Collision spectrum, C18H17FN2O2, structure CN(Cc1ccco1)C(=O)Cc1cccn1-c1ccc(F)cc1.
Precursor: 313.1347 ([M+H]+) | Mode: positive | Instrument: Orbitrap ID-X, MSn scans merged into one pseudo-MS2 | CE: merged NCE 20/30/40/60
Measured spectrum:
ABUNDANT, >30%: 81.0333 [C5H5O+] 188.0870 214.0664 [C13H9FNO+] 245.1082 [C14H14FN2O+]. LESS ABUNDANT, 5-30%: 44.0495 [C2H6N+] 53.0384 [C4H5+] 174.0713 [C11H9FN+] 185.0636 [C12H8FN+] 254.0974. LOW ABUNDANCE, <5%: 172.0557 [C11H7FN+] 184.0557 [C12H7FN+] 202.0662 [C12H9FNO+].
